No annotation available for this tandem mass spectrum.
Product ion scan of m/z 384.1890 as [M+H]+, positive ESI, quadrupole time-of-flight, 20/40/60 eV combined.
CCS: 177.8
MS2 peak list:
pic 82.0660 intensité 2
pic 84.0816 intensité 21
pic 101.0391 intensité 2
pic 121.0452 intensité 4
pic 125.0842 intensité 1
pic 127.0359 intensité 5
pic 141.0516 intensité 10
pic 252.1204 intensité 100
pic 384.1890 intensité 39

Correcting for [M+H]+, the parent compound comes out at 384.1890 - 1.0073 = 383.1817 Da.
Of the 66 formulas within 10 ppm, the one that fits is C22H23F2N3O (+2.1 ppm, RDBE 12).
What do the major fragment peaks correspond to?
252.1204 C14H16F2NO+, loss of C8H8N2
141.0516 C8H7F2+, loss of C14H17N3O
127.0359 C7H5F2+, loss of C15H19N3O
121.0452 C8H6F+, loss of C14H18FN3O
84.0816 C5H10N+, loss of C17H14F2N2O
The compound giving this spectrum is 3-(2,5-difluorophenyl)-1-{2-[(2-methyl-1H-1,3-benzodiazol-1-yl)methyl]pyrrolidin-1-yl}propan-1-one, C22H23F2N3O, SMILES Cc1nc2ccccc2n1CC1CCCN1C(=O)CCc1cc(F)ccc1F.
